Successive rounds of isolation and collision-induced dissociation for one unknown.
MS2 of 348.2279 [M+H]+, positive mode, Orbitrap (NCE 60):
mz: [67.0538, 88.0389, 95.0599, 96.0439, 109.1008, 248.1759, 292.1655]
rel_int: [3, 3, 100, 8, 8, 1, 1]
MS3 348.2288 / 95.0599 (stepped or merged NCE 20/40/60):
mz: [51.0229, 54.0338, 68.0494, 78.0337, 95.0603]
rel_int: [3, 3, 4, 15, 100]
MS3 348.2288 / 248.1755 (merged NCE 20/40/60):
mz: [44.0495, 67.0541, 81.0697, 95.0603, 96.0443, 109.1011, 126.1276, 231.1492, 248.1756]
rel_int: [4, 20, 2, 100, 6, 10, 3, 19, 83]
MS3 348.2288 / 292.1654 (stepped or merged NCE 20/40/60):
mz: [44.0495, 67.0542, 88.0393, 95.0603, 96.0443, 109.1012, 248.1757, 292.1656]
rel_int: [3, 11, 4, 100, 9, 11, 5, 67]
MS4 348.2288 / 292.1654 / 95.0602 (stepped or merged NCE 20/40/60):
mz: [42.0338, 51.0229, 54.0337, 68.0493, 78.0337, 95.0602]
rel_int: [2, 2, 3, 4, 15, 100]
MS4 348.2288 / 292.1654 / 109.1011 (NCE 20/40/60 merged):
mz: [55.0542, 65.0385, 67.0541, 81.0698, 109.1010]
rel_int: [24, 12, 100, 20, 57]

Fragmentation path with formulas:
C19H30N3O3+, minus C14H23NO3 gives C5H7N2+
C19H30N3O3+, minus C5H8O2 gives C14H22N3O+
C19H30N3O3+, minus C4H8 gives C15H22N3O3+, minus C10H15NO3 gives C5H7N2+
C19H30N3O3+, minus C4H8 gives C15H22N3O3+, minus C7H9N3O3 gives C8H13+
Molecular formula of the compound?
C19H29N3O3
What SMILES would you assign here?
CC(NC(=O)OC(C)(C)C)C1CCC(C(=O)Nc2ccncc2)CC1
